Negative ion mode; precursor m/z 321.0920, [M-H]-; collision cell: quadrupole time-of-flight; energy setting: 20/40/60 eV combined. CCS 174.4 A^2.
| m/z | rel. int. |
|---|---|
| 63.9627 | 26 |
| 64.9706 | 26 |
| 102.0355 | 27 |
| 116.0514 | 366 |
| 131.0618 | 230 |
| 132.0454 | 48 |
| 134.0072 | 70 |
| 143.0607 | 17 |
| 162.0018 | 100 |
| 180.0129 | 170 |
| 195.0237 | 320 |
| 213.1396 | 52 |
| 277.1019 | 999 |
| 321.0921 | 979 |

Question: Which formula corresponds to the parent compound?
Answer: C15H18N2O4S
Question: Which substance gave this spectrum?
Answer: 3-[1-(5-cyano-2-methylbenzenesulfonyl)pyrrolidin-2-yl]propanoic acid
Question: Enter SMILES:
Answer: Cc1ccc(C#N)cc1S(=O)(=O)N1CCCC1CCC(=O)O
